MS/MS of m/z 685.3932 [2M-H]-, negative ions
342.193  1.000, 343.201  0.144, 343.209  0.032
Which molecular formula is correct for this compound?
C18H25N5O2
Major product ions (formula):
342.193 C18H24N5O2-
MS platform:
Bruker timsTOF Pro 2
Which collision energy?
20 eV
CCS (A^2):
271.0
